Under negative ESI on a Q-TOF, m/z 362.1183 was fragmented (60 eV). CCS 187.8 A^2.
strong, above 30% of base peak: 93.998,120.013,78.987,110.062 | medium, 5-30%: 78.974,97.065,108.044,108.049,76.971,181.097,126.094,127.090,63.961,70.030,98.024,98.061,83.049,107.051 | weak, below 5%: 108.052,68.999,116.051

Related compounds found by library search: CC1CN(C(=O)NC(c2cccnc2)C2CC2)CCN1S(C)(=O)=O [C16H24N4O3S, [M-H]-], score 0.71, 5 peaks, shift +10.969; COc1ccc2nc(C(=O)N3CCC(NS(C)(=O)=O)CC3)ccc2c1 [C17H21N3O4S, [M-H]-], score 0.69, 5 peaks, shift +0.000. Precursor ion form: [M-H]-. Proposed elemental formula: C17H21N3O4S. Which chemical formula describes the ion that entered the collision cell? C17H20N3O4S-. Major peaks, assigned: 120.013 C3H6NO2S-; 93.998 CH4NO2S-; 78.987 CH3O2S-. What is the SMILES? CS(=O)(=O)N1CCCC(C(=O)NCc2cc(-c3ccccc3)no2)C1. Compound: 1-methanesulfonyl-N-[(3-phenyl-1,2-oxazol-5-yl)methyl]piperidine-3-carboxamide.
